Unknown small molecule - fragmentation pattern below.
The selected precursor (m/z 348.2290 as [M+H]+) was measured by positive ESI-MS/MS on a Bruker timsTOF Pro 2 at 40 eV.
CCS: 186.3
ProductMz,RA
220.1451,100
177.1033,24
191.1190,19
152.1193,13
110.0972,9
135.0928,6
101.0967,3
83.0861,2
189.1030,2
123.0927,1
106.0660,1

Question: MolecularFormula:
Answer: C19H29N3O3
Question: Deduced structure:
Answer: CCC(CC)(CO)C(=O)N1CC2CCCC2(c2nnc(C3CC3)o2)C1
